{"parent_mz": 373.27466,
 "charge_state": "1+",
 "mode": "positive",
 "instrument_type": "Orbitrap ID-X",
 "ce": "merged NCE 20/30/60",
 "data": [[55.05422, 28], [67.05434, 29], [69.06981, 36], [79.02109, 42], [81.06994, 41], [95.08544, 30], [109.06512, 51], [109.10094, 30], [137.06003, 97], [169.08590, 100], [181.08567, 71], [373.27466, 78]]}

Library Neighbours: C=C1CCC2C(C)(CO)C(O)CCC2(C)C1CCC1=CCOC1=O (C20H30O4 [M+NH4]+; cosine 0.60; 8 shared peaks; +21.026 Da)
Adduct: [M+H-H2O]+
Formula: C24H38O4
Fragments: 181.08567 C10H13O3+; 169.08590 C9H13O3+; 137.06003 C8H9O2+; 109.06512 C7H9O+; 81.06994 C6H9+
Diagnostic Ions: 69.06981 = prenyl cation
Class: Lipids and lipid-like molecules > Prenol lipids
Np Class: Terpenoids / Meroterpenoids / Prenyl quinone meroterpenoids
Name: antroquinonol
Smiles: COC1=C(OC)C(O)C(CC=C(C)CCC=C(C)CCC=C(C)C)C(C)C1=O
Main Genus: Taiwanofungus
